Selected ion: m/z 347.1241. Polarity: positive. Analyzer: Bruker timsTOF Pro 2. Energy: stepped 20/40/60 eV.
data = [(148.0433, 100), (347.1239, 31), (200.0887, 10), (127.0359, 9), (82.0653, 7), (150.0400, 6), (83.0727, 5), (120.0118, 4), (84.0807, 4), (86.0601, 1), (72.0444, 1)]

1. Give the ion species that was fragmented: [M+H]+
2. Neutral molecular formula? C15H20F2N2O3S
3. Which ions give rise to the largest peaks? 200.0887 C10H12F2NO+; 148.0433 C5H10NO2S+; 127.0359 C7H5F2+; 120.0118 C3H6NO2S+; 84.0807 C5H10N+; 83.0727 C5H9N+; 82.0653 C5H8N+
4. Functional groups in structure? amide, sulfone, tertiary amine, benzene ring, aryl fluoride
5. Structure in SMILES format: N(C)(Cc1ccc(F)cc1F)C(=O)CC1CS(=O)(=O)CCN1C
6. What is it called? N-[(2,4-difluorophenyl)methyl]-N-methyl-2-(4-methyl-1,1-dioxo-1lambda6-thiomorpholin-3-yl)acetamide
